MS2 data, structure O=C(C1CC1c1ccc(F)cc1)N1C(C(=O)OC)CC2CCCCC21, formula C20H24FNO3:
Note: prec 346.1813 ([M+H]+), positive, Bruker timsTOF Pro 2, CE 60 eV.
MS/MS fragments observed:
MAJOR: 115.0545 [C9H7+]; 124.1124 [C8H14N+]; 135.0606 [C9H8F+]; 145.0451 [C10H6F+]
MODERATE: 81.0700 [C6H9+]; 109.0450 [C7H6F+]; 125.0389 [C10H5+]; 133.0454 [C9H6F+]
CCS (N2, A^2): 181.3
